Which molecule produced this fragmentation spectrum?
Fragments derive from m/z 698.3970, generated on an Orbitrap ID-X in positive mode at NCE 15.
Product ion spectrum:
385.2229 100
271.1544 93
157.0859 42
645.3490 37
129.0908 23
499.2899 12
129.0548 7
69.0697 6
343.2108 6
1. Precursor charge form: [M+NH4]+
2. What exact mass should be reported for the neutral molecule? 680.3619
3. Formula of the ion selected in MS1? C32H60NO15+
4. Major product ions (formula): 645.3490 C32H53O13+, 385.2229 C20H33O7+, 271.1544 C14H23O5+, 157.0859 C8H13O3+, 129.0908 C7H13O2+
5. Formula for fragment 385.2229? C20H33O7+
6. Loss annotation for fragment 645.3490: H7NO2
7. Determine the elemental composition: C32H56O15
8. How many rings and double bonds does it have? 5
9. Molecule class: Organic acids and derivatives > Peptidomimetics > Depsipeptides
10. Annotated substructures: ester; alcohol
11. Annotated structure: CCC(C)C(OC(C)=O)C(=O)OC(C(=O)OC(C(=O)OC(C(=O)OCC(O)C(O)C(O)C(O)CO)C(C)CC)C(C)CC)C(C)CC
